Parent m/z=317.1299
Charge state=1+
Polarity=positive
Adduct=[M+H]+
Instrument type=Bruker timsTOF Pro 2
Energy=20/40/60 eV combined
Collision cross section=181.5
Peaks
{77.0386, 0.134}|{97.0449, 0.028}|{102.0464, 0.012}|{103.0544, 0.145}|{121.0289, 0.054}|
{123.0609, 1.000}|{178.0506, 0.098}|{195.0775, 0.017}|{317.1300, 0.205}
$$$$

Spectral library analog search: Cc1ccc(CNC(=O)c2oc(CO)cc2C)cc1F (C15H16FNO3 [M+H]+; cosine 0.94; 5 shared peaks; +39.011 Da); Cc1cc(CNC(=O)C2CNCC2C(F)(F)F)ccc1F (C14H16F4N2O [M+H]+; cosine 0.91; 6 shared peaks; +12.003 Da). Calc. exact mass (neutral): 316.1223. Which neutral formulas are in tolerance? C17H17FN2O3 (+1.0 ppm), C14H21ClF4O (+2.9 ppm), C12H26ClFN2S2 (+5.1 ppm), C10H14F2N8O2 (+5.8 ppm); 52 CHNOPSFCl formulas within 10 ppm. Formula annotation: C17H17FN2O3. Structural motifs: amide; benzene ring; aryl fluoride. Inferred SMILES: Cc1ccc(CNC(=O)c2ccc(OCC(N)=O)cc2)cc1F.
